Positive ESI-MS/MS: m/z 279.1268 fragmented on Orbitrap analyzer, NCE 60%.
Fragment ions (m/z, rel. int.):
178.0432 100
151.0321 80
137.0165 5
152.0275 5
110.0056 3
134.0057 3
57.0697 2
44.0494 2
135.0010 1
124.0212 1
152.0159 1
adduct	[M+H]+
formula	C13H18N4OS
diagnostic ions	57.0697 = butyl cation
smiles	CC(Nc1ncnc2ccsc12)C(=O)NC(C)(C)C
